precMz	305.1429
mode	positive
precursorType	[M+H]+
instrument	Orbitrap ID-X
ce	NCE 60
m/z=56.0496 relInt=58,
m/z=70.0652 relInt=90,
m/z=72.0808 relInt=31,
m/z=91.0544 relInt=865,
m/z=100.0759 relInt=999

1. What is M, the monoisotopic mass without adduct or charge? 304.1358
2. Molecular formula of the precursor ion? C15H21N4OS+
3. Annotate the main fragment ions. 100.0759 C5H10NO+; 91.0544 C7H7+; 72.0808 C4H10N+; 70.0652 C4H8N+; 56.0496 C3H6N+
4. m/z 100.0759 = C5H10NO+
5. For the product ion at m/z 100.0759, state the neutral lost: C10H11N3S
6. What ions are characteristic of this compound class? 100.0759 = methylene-morpholinium; 91.0544 = benzyl/tropylium
7. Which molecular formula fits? C15H20N4OS
8. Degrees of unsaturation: 8
9. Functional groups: tertiary amine; thioether; benzene ring; morpholine
10. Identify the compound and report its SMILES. Cn1c(CN2CCOCC2)nnc1SCc1ccccc1
